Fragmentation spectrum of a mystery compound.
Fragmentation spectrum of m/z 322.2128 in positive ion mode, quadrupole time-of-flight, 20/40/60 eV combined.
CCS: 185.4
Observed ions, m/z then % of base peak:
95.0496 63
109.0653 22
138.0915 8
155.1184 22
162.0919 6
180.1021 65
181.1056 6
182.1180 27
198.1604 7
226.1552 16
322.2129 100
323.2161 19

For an [M+H]+ ion, the uncharged species has mass 322.2128 - 1.0073 = 321.2055 Da.
At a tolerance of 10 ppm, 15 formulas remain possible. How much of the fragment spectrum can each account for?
C17H27N3O3 +0.9 ppm, 90%
C11H28N7O2P +4.1 ppm, 63%
C10H24FN9O2 +5.7 ppm, 63%
C15H26F3N3O +8.5 ppm, 53%
With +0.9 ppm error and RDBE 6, C17H27N3O3 fits the fragments better than the alternatives.
Fragments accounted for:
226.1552 C11H20N3O2+, loss of C6H8O
182.1180 C10H16NO2+, loss of C7H12N2O
180.1021 C10H14NO2+, loss of C7H14N2O
155.1184 C8H15N2O+, loss of C9H13NO2
138.0915 C8H12NO+, loss of C9H16N2O2
109.0653 C7H9O+, loss of C10H19N3O2
95.0496 C6H7O+, loss of C11H21N3O2
Q: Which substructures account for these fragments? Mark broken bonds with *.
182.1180 *CN1CCOC(c2ccc(C)o2)C1
180.1021 *CN1CCOC(c2ccc(C)o2)C1
155.1184 *CCC(=O)N1CCN(C)CC1
109.0653 *CC(*)c1ccc(C)o1
Confirmed: Cc1ccc(C2CN(CCC(=O)N3CCN(C)CC3)CCO2)o1 (C17H27N3O3).
